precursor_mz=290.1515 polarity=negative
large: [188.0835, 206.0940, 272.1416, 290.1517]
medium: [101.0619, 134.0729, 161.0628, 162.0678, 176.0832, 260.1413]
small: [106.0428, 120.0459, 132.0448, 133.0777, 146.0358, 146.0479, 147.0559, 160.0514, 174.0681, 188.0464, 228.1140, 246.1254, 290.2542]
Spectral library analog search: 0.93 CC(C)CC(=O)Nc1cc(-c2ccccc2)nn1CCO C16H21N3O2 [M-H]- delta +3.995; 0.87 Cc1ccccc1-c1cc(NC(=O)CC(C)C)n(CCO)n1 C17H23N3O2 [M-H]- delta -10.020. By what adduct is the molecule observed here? [M-H]-. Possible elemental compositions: C15H21N3O3 (+1.7 ppm), C14H26ClNO3 (-4.6 ppm), C9H22N7O2P (+5.2 ppm), C15H21F4N (-7.7 ppm), C15H24ClF2N (+7.7 ppm); 14 CHNOPSFCl formulas within 10 ppm. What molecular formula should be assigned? C15H21N3O3. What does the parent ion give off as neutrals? H2O (water) to 272.1416. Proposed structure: Cc1occc1-c1cc(NC(=O)CC(C)C)n(CCO)n1. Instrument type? Bruker timsTOF Pro 2. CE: stepped 20/40/60 eV. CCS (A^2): 176.1.
